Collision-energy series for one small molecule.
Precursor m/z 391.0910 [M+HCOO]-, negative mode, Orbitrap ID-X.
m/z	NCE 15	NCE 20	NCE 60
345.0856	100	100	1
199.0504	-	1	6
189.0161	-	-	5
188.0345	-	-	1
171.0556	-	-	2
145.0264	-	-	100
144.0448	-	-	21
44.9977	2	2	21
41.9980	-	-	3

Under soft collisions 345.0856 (C18H12F3N2O2-) leads; under hard collisions 145.0264 (C7H4F3-) leads.
- Molecular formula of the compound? C18H13F3N2O2
- Annotation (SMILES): O=C(NCc1ccc(-c2ccco2)nc1)c1cccc(C(F)(F)F)c1
